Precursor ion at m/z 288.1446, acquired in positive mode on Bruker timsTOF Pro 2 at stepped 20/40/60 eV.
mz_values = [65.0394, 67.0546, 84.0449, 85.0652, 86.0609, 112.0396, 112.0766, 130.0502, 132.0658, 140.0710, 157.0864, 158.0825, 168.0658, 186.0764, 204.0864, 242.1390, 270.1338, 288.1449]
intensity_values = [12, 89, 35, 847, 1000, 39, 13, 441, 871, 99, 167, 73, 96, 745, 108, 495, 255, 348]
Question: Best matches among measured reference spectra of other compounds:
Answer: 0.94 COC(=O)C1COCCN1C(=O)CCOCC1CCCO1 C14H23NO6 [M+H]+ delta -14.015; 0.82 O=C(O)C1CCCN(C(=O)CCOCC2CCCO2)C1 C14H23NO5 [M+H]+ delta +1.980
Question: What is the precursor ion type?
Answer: [M+H]+
Question: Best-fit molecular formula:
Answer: C13H21NO6
Question: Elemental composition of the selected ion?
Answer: C13H22NO6+
Question: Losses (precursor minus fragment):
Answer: CH2O2 (formic acid (or H2O + CO)) to 242.1390
Question: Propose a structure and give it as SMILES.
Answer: O=C(O)C1COCCN1C(=O)CCOCC1CCCO1
